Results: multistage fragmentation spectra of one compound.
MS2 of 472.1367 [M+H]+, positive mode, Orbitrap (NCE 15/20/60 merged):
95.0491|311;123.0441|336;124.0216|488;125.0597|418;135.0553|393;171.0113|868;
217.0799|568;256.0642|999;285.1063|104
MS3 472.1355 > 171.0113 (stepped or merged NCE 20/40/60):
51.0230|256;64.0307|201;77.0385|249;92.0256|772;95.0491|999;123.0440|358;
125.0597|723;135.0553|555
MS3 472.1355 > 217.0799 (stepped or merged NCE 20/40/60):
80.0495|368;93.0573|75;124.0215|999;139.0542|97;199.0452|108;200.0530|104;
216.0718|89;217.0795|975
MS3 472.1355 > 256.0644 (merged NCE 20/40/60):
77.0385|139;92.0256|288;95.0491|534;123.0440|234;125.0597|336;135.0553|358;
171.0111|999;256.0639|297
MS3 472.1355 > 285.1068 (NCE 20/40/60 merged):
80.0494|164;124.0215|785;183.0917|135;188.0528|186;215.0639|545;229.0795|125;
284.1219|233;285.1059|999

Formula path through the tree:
C23H26N3O4S2+ -(C16H19N3OS)-> C7H7O3S+
C23H26N3O4S2+ -(C11H13NO4S)-> C12H13N2S+
C23H26N3O4S2+ -(C12H12N2S)-> C11H14NO4S+
C23H26N3O4S2+ -(C7H9NO3S)-> C16H17N2OS+
formula: C23H25N3O4S2
smiles: COc1ccc(S(=O)(=O)NCCCC(=O)Nc2ccc(Sc3ccc(N)cc3)cc2)cc1
name: BI-6C9
